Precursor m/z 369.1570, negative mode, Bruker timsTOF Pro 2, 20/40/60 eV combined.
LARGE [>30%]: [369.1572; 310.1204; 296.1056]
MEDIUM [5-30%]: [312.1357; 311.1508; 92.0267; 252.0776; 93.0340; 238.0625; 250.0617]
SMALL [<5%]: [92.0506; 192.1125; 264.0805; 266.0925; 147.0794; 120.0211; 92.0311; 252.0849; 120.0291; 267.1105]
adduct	[M-H]-
formula	C19H22N4O4
groups	amide, aniline nitrogen, benzene ring, pyridine, morpholine
smiles	Cc1nc(N2CCOCC2)ccc1NC(=O)c1ccc(OCC(N)=O)cc1
